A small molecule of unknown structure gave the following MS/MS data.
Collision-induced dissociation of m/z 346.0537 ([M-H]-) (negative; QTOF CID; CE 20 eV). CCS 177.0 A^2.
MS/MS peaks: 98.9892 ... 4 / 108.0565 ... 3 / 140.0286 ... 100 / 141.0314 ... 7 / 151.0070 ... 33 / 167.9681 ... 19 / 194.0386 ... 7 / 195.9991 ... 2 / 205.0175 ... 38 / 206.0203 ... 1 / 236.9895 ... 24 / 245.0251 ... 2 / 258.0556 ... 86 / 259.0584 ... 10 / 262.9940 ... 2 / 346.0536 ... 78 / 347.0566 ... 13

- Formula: C15H14ClN5OS
- In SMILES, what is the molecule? C=CCn1cnnc1SC(C)C(=O)Nc1ccc(C#N)c(Cl)c1
- What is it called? N-(3-chloro-4-cyanophenyl)-2-{[4-(prop-2-en-1-yl)-4H-1,2,4-triazol-3-yl]sulfanyl}propanamide
